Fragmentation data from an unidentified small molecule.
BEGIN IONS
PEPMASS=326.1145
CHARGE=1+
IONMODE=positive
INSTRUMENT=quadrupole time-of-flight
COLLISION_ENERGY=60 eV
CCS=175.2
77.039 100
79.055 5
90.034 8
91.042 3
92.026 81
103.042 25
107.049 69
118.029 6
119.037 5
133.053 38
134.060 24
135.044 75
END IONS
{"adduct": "[M+H]+", "formula": "C17H15N3O4", "smiles": "COc1ccc(-c2nonc2NC(=O)c2cccc(OC)c2)cc1"}
